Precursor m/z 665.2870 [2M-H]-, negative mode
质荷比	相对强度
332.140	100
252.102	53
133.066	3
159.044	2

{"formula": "C20H19N3O2", "fragments": "332.140 C20H18N3O2-, 133.066 C9H9O-", "groups": "amide, phenol, benzene ring, imidazole", "smiles": "C1(c2cccc(O)c2)CC1C(=O)NCc1nccn1-c1ccccc1", "instrument": "Bruker timsTOF Pro 2", "collision_energy": "stepped 20/40/60 eV", "ccs": "240.9"}
